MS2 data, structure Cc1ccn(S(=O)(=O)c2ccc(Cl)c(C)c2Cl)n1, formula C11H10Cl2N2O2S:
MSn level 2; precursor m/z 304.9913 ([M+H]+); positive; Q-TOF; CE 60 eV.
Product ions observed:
strong (>30%): 89.0385 98.9997 122.9999 124.0073 158.9768
medium (5-30%): 72.9838 96.9841 110.9998 112.0072 132.9609
weak (<5%): 88.0306
